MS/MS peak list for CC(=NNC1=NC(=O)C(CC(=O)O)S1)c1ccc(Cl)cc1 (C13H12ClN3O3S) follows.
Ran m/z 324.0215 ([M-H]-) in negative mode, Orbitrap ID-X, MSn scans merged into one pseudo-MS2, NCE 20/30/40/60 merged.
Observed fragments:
m/z RelativeIntensity ion
57.9755 24 CNS-
70.0297 18
135.0007 21 C8H4Cl-
177.0223 17 C9H6ClN2-
192.0333 49 C9H7ClN3-
203.0379 21
208.9943 100 C9H6ClN2S-
221.0484 33
228.0332 10 C12H7ClN3-
246.0437 69 C12H9ClN3O-
280.0311 18 C12H11ClN3OS-
324.0210 10 C13H11ClN3O3S-
